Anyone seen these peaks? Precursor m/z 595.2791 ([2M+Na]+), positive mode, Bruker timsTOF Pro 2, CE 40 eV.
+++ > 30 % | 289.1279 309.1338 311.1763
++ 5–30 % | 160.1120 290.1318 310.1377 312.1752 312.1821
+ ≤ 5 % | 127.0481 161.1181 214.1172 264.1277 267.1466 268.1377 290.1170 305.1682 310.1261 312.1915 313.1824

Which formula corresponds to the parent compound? C12H19FN4O3. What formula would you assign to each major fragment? 309.1338 C12H19FN4NaO3+. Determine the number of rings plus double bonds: 5. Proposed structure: Cc1noc(COCC(=O)N2CCNCC(C)(F)C2)n1.
